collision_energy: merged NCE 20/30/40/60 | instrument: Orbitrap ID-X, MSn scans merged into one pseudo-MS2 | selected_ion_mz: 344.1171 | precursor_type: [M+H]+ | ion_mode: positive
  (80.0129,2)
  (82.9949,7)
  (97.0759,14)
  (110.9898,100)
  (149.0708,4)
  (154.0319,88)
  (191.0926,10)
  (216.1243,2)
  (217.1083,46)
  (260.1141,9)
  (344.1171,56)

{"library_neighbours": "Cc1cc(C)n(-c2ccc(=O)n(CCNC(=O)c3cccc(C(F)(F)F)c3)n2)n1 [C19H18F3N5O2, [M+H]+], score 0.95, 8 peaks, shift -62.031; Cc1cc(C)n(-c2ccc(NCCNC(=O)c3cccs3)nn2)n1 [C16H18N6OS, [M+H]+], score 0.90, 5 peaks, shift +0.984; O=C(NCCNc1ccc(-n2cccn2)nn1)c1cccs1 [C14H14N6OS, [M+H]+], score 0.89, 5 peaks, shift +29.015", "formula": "C16H17N5O2S", "precursor_ion": "C16H18N5O2S+", "fragments": "217.1083 C11H13N4O+, 154.0319 C7H8NOS+, 110.9898 C5H3OS+", "smiles": "Cc1cc(C)n(-c2ccc(=O)n(CCNC(=O)c3cccs3)n2)n1"}
